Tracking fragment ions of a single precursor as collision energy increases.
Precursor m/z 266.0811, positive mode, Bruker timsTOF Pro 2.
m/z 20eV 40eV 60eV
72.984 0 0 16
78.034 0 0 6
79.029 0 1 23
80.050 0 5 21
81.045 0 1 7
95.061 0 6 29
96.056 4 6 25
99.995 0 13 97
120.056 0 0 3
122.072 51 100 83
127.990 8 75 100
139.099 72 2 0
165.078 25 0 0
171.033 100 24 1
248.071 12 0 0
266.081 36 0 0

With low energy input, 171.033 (C7H8ClN2O+) is the prominent product ion; with high energy input, 127.990 (C5H3ClNO+) is.
1. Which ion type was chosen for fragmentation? [M+H]+
2. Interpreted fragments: 248.071 C11H11ClN5+; 171.033 C7H8ClN2O+; 165.078 C7H9N4O+; 139.099 C6H11N4+; 127.990 C5H3ClNO+; 122.072 C6H8N3+; 99.995 C4H3ClN+; 96.056 C4H6N3+
3. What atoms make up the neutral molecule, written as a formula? C11H12ClN5O
4. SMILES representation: O=C(NCCNc1ncccn1)c1cc(Cl)c[nH]1
